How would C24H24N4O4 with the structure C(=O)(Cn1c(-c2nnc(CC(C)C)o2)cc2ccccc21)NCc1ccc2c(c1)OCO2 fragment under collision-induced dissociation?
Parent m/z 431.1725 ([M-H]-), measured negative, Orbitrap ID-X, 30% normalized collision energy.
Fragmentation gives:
100.076 100
142.065 99 C10H8N-
240.113 82 C14H14N3O-
254.129 77 C15H16N3O-
431.172 74 C24H23N4O4-
296.127 65
330.087 48 C19H12N3O3-
341.042 44 C19H7N3O4-
268.120 39 C16H16N2O2-
184.064 36 C11H8N2O-
